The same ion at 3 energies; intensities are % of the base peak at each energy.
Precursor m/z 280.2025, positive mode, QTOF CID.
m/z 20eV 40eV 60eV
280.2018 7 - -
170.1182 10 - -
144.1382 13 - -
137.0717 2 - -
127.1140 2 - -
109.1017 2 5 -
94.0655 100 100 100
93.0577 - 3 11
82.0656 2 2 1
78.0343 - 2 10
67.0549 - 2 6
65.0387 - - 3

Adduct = [M+H]+
Fragments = 144.1382 C8H18NO+; 94.0655 C6H8N+; 93.0577 C6H7N+; 78.0343 C5H4N+
Formula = C15H25N3O2
Smiles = C1(CNC(=O)NCc2ccn(C)c2)CCOC1C(C)C
